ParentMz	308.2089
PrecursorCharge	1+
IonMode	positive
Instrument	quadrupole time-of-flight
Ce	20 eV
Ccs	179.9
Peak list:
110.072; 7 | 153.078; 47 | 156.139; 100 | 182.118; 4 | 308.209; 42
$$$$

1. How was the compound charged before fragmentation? [M+H]+
2. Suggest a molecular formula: C15H25N5O2
3. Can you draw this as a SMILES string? C(C)c1nc(CNC(=O)N2CC(COC)(C3CCC3)C2)n[nH]1
